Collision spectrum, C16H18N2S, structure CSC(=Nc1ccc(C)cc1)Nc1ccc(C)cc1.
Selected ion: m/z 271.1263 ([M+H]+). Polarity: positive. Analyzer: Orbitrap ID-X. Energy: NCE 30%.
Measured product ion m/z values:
HIGH (over 30%):
223.1232, 164.0530
MID (5 to 30%):
271.1266, 149.0296, 106.0652
